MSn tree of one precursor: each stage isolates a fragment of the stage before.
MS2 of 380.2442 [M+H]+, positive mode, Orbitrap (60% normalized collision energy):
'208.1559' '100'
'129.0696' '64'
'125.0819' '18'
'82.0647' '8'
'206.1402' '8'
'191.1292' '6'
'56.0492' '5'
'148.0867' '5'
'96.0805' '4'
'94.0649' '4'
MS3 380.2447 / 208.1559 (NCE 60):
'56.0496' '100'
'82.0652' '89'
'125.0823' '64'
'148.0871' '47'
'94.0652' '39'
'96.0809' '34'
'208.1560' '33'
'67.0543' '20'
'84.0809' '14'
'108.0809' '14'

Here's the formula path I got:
C22H30N5O+, minus C12H12O gives C10H18N5+
- Formula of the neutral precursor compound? C22H29N5O
- Compound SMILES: O=C(CC1CCc2ccccc2C1)N1CCC(c2nnc3n2CCNC3)CC1
